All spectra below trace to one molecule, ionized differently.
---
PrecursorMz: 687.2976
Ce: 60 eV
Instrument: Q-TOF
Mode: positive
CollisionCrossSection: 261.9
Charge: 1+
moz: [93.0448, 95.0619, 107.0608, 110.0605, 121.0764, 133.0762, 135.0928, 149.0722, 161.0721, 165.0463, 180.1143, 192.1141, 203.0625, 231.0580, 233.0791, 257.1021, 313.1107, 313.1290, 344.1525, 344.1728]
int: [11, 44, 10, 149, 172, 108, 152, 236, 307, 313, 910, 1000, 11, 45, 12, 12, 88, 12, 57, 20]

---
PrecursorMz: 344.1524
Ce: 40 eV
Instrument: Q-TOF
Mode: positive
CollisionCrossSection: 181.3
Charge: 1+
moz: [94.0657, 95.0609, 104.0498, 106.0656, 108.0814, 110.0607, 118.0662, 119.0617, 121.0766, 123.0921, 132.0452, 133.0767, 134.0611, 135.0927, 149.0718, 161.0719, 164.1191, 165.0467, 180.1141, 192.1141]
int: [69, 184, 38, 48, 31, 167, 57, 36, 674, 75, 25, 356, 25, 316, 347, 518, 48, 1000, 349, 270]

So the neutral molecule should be 343.1452 from 687.2976 as [2M+H]+, 343.1451 from 344.1524 as [M+H]+.
Elemental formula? C17H18FN5O2. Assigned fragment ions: from the [2M+H]+ precursor, 165.0463 C8H6FN2O+, 133.0762 C8H9N2+, 121.0764 C7H9N2+, 110.0605 C6H8NO+. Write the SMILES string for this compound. CN1C(=O)CC(CNc2nc3cc(F)ccc3o2)C1c1cnn(C)c1.
